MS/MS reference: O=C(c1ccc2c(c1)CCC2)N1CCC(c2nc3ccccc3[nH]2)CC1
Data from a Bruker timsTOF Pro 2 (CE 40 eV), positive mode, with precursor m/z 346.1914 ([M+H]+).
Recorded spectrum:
mz:115.055 int:50; mz:117.070 int:162; mz:145.065 int:1000
CCS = 187.2
